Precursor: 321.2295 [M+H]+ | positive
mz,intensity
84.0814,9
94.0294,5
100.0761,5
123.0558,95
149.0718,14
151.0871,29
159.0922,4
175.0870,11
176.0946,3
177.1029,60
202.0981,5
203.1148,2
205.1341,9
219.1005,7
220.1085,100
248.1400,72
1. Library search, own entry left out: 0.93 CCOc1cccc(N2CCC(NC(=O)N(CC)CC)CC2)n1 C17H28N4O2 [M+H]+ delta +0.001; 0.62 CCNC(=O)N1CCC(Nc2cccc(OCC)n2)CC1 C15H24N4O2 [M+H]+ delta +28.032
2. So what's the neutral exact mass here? 320.2212
3. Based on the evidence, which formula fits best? C17H28N4O2
4. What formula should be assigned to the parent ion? C17H29N4O2+
5. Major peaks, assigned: 248.1400 C13H18N3O2+, 220.1085 C11H14N3O2+, 177.1029 C10H13N2O+, 151.0871 C8H11N2O+, 123.0558 C6H7N2O+
6. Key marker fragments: 84.0814 = tetrahydropyridinium (piperidine type)
7. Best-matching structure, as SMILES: CCOc1cccc(N2CCC(NC(=O)N(C)C(C)C)CC2)n1
8. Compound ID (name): 1-[1-(6-ethoxypyridin-2-yl)piperidin-4-yl]-3-methyl-3-(propan-2-yl)urea
9. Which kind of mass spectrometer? Bruker timsTOF Pro 2
10. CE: 40 eV
11. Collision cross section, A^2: 183.7
